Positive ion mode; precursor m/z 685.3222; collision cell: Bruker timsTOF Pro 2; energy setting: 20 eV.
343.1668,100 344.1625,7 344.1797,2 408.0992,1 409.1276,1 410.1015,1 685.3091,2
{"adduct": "[2M+H]+", "neutral_mass": "342.1580", "formula": "C19H22N2O4", "fragments": "343.1668 C19H23N2O4+"}
